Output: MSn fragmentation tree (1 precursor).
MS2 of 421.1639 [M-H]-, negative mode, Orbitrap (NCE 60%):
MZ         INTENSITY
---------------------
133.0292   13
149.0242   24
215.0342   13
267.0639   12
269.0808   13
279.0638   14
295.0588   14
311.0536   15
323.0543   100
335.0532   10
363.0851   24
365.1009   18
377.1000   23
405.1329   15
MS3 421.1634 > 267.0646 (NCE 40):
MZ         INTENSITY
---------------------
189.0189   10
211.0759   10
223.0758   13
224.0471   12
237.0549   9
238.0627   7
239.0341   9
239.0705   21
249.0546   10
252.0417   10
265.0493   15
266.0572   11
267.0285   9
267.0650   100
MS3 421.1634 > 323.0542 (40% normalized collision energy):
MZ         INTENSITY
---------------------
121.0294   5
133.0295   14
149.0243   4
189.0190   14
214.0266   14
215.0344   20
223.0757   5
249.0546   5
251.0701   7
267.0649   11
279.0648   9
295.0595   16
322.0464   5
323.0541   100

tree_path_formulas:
C25H25O6- -(C9H14O2)-> C16H11O4-
- So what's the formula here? C25H26O6
- Output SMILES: CC(C)=CCc1c(O)c(CC=C(C)C)c2occ(-c3ccc(O)c(O)c3)c(=O)c2c1O
- What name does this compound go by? 6,8-Diprenylorobol
- What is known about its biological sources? Millettia pachycarpa, Flemingia macrophylla and others
